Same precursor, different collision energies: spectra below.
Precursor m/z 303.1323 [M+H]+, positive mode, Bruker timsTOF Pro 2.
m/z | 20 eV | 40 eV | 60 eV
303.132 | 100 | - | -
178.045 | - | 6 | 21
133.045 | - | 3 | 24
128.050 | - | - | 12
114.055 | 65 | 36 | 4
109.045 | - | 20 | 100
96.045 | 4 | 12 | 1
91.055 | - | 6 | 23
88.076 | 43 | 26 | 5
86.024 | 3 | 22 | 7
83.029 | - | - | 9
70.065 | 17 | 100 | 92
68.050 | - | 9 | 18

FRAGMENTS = 178.045 C10H6F2N+; 133.045 C9H6F+; 128.050 C9H6N+; 114.055 C5H8NO2+; 96.045 C5H6NO+; 91.055 C7H7+; 88.076 C4H10NO+; 86.024 C3H4NO2+
FORMULA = C14H17F3N2O2
SMILES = O=C(NC(Cc1ccccc1)C(F)(F)F)N1CCC(O)C1
